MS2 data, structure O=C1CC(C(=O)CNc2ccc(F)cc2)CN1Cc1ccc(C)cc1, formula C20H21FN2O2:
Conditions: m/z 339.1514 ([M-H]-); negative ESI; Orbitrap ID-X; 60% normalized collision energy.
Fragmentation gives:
{"mz_values": [41.0030,41.9982,55.0186,69.0343,70.0295,82.0296,95.0301,97.0043,116.0506,120.0255,123.0615,125.0356,145.0534,146.0614,150.0361,162.0926,166.0674,174.0926,178.0675,186.0925], "intensity_values": [33,100,5,15,5,10,15,4,9,9,9,5,4,4,10,7,20,33,33,4], "ion": ["C2HO-","CNO-","C3H3O-","C4H5O-","C3H4NO-","C4H4NO-","C6H4F-","","C8H6N-","","","","C9H7NO-","C9H8NO-","C8H5FNO-","C10H12NO-","C9H9FNO-","C11H12NO-","C10H9FNO-","C12H12NO-"]}
